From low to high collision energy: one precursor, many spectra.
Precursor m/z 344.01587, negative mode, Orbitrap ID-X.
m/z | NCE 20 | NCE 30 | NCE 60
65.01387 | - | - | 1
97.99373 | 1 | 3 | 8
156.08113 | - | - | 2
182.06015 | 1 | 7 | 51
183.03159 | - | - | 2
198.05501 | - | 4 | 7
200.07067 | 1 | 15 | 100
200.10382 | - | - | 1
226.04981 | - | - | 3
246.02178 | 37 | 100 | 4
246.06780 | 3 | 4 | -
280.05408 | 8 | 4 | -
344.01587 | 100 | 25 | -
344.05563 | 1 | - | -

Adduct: [M-H]-
Fragments: 246.02178 C12H8NO3S-, 182.06015 C12H8NO-
Formula: C15H11N3O3S2
Smiles: CN1C(=O)c2cccc3c(S(=O)(=O)Nc4nccs4)ccc1c23
Name: 1-methyl-2-oxo-N-(1,3-thiazol-2-yl)-1,2-dihydrobenzo[cd]indole-6-sulfonamide
